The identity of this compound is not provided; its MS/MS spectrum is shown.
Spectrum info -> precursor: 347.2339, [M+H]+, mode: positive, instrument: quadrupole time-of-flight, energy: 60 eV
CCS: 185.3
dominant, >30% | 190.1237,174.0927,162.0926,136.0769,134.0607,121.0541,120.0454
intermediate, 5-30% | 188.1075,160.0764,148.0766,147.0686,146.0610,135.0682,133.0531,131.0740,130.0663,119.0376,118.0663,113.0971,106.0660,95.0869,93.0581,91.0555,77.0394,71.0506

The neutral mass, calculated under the [M+H]+ assumption, is 347.2339 - 1.0073 = 346.2266 Da.
20 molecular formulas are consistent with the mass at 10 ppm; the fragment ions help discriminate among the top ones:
C20H30N2O3 +2.8 ppm, 100%
C18H27FN6 -4.3 ppm, 54%
C14H31N6O2P +5.8 ppm, 47%
C13H27FN8O2 +7.3 ppm, 46%
C17H32ClFN4 -9.6 ppm, 76%
For C20H30N2O3, m/z 113.0971 corresponds to C7H13O+; C17H32ClFN4 offers no such fragment.
Going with C20H30N2O3 here - most fragments fit it, +2.8 ppm off, RDBE 7.
Working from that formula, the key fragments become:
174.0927 C11H12NO+, loss of C9H19NO2
136.0769 C8H10NO+, loss of C12H21NO2
134.0607 C8H8NO+, loss of C12H23NO2
121.0541 C7H7NO+, loss of C13H24NO2
120.0454 C7H6NO+, loss of C13H25NO2
Each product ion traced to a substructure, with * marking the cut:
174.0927 *Oc1ccccc1N1CCC(*)CC1
121.0541 *N(*)c1ccccc1OC
120.0454 *N(*)c1ccccc1OC
Structure: O(C)c1ccccc1N1CCC(NC(=O)C2CCCOC2CC)CC1 (C20H30N2O3).
